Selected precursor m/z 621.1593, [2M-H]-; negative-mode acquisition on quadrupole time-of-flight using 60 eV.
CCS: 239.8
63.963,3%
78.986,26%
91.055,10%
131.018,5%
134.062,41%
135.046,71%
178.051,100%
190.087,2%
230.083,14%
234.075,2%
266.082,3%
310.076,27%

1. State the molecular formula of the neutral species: C14H17NO5S
2. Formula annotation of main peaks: 178.051 C9H8NO3-, 135.046 C8H7O2-, 134.062 C8H8NO-
3. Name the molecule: 3-{[(3-methyl-1,1-dioxo-1lambda6-thiolan-3-yl)carbamoyl]methyl}benzoic acid
4. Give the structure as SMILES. CC1(NC(=O)Cc2cccc(C(=O)O)c2)CCS(=O)(=O)C1
